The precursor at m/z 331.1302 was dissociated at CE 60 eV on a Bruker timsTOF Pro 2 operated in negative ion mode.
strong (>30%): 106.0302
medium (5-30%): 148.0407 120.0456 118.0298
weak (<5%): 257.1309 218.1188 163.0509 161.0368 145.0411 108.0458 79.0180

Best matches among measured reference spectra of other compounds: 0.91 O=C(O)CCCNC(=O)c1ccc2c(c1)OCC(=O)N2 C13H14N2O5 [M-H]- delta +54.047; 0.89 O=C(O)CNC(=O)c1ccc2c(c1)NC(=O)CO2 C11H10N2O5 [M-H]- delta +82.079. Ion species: [M-H]-. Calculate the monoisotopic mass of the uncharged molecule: 332.1372. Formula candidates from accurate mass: C17H20N2O5 (+0.8 ppm), C10H20N8O3S (-1.3 ppm), C12H26FO7P (-7.7 ppm); 61 CHNOPSFCl formulas within 10 ppm. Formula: C17H20N2O5. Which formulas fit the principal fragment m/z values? 148.0407 C8H6NO2-; 118.0298 C7H4NO-; 106.0302 C6H4NO-. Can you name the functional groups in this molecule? carboxylic acid, amide, lactam, benzene ring. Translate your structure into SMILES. CC1CCC(NC(=O)c2ccc3c(c2)NC(=O)CO3)(C(=O)O)CC1.
